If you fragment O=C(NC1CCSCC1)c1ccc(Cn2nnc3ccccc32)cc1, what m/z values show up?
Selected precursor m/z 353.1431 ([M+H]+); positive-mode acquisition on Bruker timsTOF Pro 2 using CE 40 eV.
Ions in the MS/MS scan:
BEGIN PEAKS
(88.023, 6)
(91.055, 5)
(99.027, 27)
(105.071, 4)
(106.066, 9)
(118.042, 15)
(131.087, 5)
(134.061, 8)
(142.079, 4)
(156.081, 100)
(157.090, 37)
(161.042, 4)
(179.074, 10)
(189.074, 32)
(216.085, 4)
(236.083, 12)
END PEAKS
